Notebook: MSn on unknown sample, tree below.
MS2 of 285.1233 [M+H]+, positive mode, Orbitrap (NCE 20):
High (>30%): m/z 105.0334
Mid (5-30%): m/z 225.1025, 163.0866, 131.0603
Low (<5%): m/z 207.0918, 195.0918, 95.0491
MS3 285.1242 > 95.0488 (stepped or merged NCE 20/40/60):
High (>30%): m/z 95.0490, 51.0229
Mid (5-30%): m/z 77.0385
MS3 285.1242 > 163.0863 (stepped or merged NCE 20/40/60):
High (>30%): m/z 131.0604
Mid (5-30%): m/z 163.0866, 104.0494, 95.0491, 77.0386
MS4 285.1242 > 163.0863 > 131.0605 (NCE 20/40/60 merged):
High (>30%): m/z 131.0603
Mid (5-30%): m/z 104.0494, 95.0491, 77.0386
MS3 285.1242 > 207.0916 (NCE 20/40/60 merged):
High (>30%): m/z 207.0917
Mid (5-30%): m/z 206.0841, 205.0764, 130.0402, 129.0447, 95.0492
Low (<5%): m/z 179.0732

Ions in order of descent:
C16H17N2O3+ -(C7H6O2)-> C9H11N2O+ -(CH4O)-> C8H7N2+
C16H17N2O3+ -(C2H6O3)-> C14H11N2+
formula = C16H16N2O3
smiles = COCC(=O)Nc1ccccc1NC(=O)c1ccccc1
name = N-[2-(2-methoxyacetamido)phenyl]benzamide
